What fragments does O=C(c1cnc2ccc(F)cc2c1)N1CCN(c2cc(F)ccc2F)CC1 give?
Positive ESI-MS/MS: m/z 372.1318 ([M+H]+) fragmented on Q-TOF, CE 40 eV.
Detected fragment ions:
Large [over 30%]:
176.0517
Medium [5 to 30%]:
146.0409 148.0566 195.0738 197.0893
Small [up to 5%]:
168.0626 174.0356
Ion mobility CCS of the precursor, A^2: 192.6
